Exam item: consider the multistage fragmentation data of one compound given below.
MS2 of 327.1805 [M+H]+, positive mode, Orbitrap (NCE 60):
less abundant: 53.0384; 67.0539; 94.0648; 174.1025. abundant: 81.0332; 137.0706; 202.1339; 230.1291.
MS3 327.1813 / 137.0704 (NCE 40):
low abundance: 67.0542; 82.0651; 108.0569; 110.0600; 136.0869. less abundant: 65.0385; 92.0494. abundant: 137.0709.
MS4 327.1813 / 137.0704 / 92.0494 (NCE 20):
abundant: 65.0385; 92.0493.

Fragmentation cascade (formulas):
C18H23N4O2+, minus C11H14N2O gives C7H9N2O+, minus CH3NO gives C6H6N+
- Which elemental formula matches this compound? C18H22N4O2
- Canonical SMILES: C1CCC(C(=O)NCc2ccco2)CN1c1cc2c(nn1)CCC2
